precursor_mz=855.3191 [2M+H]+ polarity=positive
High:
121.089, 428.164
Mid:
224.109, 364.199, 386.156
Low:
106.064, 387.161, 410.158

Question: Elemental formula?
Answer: C22H25N3O4S
Question: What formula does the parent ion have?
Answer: C44H51N6O8S2+
Question: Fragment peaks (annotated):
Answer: 428.164 C22H26N3O4S+, 121.089 C8H11N+
Question: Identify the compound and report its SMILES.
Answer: Cc1ccc(NS(=O)(=O)c2ccc(C(=O)N3C4CCC3CC(=O)NC4)cc2)cc1C
Question: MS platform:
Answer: Bruker timsTOF Pro 2
Question: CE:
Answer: 40 eV
Question: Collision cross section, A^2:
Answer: 275.9
